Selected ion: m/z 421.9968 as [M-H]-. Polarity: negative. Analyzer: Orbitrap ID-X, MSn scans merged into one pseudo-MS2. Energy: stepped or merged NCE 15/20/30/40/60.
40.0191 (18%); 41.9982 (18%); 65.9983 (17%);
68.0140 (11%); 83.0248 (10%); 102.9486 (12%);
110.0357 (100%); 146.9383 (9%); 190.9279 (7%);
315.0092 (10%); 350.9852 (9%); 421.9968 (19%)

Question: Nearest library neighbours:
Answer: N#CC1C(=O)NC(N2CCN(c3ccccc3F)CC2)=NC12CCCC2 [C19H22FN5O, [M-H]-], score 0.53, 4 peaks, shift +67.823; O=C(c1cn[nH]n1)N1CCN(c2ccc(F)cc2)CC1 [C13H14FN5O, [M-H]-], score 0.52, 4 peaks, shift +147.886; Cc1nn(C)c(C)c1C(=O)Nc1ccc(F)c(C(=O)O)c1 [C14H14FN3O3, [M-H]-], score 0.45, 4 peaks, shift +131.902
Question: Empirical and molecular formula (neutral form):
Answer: C17H12Cl3N5O2
Question: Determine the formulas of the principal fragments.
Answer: 110.0357 C4H4N3O-, 41.9982 CNO-
Question: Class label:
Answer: Benzophenones
Question: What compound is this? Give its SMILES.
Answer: NC(=O)c1nnn(Cc2cc(Cl)c(C(=O)c3ccc(Cl)cc3)c(Cl)c2)c1N
Question: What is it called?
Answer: Carboxyamidotriazole
